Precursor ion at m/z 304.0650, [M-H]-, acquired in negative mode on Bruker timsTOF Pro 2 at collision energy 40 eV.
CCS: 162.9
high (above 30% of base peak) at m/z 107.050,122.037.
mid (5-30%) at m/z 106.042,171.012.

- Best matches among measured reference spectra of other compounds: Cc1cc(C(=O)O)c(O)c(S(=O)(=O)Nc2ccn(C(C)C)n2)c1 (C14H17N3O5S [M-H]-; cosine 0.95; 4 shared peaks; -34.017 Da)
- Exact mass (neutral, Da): 305.0722
- MolecularFormula: C15H15NO4S
- Predicted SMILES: N1(S(=O)(=O)c2cc(C)ccc2O)CCOc2ccccc21
